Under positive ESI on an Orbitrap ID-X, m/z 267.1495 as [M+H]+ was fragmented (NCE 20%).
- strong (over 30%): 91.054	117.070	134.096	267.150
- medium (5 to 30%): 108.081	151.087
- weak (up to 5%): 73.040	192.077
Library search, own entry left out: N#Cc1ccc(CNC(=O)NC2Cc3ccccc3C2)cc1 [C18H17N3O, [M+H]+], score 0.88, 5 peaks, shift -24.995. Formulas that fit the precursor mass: C17H18N2O (+1.2 ppm), C7H16F2N8O (+2.7 ppm), C9H22N4O3S (+3.6 ppm); 5 CHNOPSFCl formulas within 5 ppm. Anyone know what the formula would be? C17H18N2O. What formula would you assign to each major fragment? 134.096 C9H12N+, 117.070 C9H9+, 91.054 C7H7+. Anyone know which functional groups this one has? urea; benzene ring. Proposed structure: O=C(NCc1ccccc1)NC1Cc2ccccc2C1.
